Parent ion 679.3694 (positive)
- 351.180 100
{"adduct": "[2M+Na]+", "neutral_mass": "328.1899", "formula": "C18H24N4O2", "precursor_ion": "C36H48N8NaO4+", "instrument": "Bruker timsTOF Pro 2", "collision_energy": "20/40/60 eV combined", "ccs": "263.1"}
